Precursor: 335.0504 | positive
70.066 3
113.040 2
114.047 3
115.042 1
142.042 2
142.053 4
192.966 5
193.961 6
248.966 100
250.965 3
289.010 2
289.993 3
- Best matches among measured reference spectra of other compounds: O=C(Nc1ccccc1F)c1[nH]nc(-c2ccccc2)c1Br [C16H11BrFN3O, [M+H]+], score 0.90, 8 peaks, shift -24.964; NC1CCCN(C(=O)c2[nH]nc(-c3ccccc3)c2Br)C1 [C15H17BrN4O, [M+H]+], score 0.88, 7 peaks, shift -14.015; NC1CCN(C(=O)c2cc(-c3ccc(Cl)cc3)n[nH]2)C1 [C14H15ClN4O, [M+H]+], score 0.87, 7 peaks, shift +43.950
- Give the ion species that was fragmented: [M+H]+
- Top-ranked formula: C14H15BrN4O
- Peak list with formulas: 289.993 C12H9BrN3O+; 248.966 C10H6BrN2O+; 142.053 C9H6N2+
- List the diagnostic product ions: 70.066 = pyrrolinium (proline/pyrrolidine immonium)
- Propose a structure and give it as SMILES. C1C(N)CCN1C(=O)c1[nH]nc(-c2ccccc2)c1Br
- Instrument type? Bruker timsTOF Pro 2
- CE: 40 eV
- Collision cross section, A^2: 166.7
